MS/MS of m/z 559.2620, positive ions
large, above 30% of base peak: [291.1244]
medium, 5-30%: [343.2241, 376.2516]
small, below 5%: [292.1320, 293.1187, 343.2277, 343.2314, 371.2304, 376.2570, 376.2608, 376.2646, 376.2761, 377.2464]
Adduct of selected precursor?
[2M+Na]+
Elemental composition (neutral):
C12H20N4OS
Which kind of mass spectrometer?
Bruker timsTOF Pro 2
Which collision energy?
20 eV
Collision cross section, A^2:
236.6
